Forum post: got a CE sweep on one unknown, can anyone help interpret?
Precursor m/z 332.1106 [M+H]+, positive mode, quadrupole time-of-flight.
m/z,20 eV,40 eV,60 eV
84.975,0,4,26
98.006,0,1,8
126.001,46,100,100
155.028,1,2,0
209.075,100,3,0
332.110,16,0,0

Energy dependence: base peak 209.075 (C10H13N2OS+) at low CE -> 126.001 (C5H4NOS+) at high CE.
{"fragments": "209.075 C10H13N2OS+, 126.001 C5H4NOS+", "formula": "C13H21N3O3S2", "name": "N-methyl-N-[1-(3-methyl-1,2-thiazole-4-carbonyl)piperidin-4-yl]ethane-1-sulfonamide", "smiles": "CCS(=O)(=O)N(C)C1CCN(C(=O)c2csnc2C)CC1"}
